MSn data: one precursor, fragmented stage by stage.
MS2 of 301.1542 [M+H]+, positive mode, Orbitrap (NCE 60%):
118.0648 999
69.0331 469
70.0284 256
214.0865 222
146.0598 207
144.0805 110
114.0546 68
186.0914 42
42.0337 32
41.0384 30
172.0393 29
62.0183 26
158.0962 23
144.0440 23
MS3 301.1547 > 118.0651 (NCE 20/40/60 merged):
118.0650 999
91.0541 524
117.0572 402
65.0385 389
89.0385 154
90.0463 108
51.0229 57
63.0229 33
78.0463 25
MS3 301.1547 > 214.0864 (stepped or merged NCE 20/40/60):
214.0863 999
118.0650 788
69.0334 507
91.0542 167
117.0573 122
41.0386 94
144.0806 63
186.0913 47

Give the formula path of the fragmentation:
C17H21N2O3+ -(C9H13NO3)-> C8H8N+
C17H21N2O3+ -(C4H9NO)-> C13H12NO2+
FORMULA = C17H20N2O3
SMILES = O=C(c1cccc2c1CCN2C(=O)C1CC1)N1CCOCC1
